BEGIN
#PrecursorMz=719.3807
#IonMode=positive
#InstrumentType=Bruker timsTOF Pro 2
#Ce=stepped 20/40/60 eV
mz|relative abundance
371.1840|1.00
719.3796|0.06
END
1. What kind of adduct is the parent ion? [2M+Na]+
2. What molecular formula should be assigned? C21H24N4O
3. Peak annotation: 371.1840 C21H24N4NaO+
